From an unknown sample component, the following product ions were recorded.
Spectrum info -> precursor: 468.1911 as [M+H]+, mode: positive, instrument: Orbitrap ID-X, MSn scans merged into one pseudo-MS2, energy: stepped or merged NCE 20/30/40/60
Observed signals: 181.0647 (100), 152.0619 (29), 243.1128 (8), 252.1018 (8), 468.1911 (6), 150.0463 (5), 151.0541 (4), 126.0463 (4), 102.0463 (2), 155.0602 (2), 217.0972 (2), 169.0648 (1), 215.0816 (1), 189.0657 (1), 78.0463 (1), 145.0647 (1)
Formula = C28H25N3O4
Smiles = CCOc1ccc(-c2ccc(=O)n(CCNC(=O)C3c4ccccc4Oc4ccccc43)n2)cc1
